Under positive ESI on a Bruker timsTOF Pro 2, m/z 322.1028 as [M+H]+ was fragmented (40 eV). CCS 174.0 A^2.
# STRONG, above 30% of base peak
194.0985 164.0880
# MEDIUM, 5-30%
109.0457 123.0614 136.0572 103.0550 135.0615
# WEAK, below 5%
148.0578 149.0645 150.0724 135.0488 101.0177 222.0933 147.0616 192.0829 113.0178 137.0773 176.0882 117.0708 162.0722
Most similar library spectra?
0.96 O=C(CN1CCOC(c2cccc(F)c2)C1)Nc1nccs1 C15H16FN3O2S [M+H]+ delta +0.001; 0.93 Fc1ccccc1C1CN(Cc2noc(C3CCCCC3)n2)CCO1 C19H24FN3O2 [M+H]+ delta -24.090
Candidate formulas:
C16H20NO2PS (+0.9 ppm), C15H16FN3O2S (+2.5 ppm), C7H12F5N7O2 (-5.4 ppm), C11H20Cl2F3N3 (-9.7 ppm); 63 CHNOPSFCl formulas within 10 ppm
Anyone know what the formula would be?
C15H16FN3O2S
Parent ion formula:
C15H17FN3O2S+
Give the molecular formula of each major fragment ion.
194.0985 C11H13FNO+, 164.0880 C10H11FN+, 136.0572 C8H7FN+, 123.0614 C8H8F+, 109.0457 C7H6F+
Can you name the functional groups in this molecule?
amide, tertiary amine, benzene ring, morpholine, thiazole, aryl fluoride
In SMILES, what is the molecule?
O=C(CN1CCOC(c2ccccc2F)C1)Nc1nccs1
